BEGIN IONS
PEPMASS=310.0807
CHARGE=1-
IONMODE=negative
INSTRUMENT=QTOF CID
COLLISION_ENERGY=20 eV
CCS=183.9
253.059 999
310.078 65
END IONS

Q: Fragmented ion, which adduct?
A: [M-H]-
Q: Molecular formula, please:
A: C14H12F3N3O2
Q: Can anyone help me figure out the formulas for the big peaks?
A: 253.059 C12H8F3N2O-
Q: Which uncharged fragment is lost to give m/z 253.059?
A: C2H3NO
Q: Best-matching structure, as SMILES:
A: c1(Oc2ccc(NC(=O)NC)cn2)ccc(C(F)(F)F)cc1
